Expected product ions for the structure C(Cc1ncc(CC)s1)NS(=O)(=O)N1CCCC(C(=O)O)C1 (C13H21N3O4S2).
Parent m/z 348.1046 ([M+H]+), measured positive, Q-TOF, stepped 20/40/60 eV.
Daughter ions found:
**S (>30%)** 219.026
**M (5-30%)** 84.081, 112.022, 112.076, 126.038, 127.045, 130.087, 140.053, 155.064, 221.022, 348.105
**W (<5%)** 87.027, 99.027, 125.030
Ion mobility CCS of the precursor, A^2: 175.2
